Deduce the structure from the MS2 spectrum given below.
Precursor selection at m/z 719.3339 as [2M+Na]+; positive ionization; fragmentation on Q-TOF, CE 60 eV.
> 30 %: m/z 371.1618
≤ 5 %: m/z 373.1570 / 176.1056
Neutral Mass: 348.1719
Precursor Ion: C30H56N4NaO10S2+
Formula: C15H28N2O5S
Rdbe: 3
Groups: carboxylic acid; sulfonamide; piperidine; morpholine
Smiles: CC1(C)CN(S(=O)(=O)N2CCCC(C(C)(C)C(=O)O)C2)CCO1
